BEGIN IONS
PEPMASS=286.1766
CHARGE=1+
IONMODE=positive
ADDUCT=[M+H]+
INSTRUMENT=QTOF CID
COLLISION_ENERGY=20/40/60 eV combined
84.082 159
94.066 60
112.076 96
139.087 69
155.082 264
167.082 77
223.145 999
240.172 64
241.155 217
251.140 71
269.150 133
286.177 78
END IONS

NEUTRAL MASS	285.1689
CANDIDATE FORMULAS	C13H23N3O4 (+1.6 ppm), C14H19N7 (-3.1 ppm), C14H24FN3S (+6.4 ppm), C13H24ClN5 (-9.5 ppm); 12 CHNOPSFCl formulas within 10 ppm
FORMULA	C13H23N3O4
DIAGNOSTIC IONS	84.082 = tetrahydropyridinium (piperidine type)
SMILES	CC(C)CC(NC(=O)C1CCCN(C(N)=O)C1)C(=O)O
